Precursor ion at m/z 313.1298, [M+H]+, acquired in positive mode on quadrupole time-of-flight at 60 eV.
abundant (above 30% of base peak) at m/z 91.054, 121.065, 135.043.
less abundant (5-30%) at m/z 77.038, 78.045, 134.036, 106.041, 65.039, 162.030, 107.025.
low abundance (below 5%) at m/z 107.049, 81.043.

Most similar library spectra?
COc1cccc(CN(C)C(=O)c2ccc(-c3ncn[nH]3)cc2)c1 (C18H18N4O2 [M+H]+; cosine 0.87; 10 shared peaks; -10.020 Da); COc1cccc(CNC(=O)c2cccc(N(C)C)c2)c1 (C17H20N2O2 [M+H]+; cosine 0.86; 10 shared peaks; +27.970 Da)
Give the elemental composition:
C16H16N4O3
Diagnostic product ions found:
91.054 = benzyl/tropylium, 77.038 = phenyl
Which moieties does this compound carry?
amide; methoxy; benzene ring; pyridine; imidazole
SMILES:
c1ccc(OC)cc1CN(C)C(=O)c1cnc2[nH]c(=O)[nH]c2c1
